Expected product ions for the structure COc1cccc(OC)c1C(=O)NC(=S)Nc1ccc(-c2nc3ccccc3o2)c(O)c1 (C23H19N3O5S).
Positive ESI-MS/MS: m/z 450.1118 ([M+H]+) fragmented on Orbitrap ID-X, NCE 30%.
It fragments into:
>30%: m/z 269.0379 [C14H9N2O2S+]
5-30%: m/z 165.0544 [C9H9O3+], 182.0809 [C9H12NO3+]
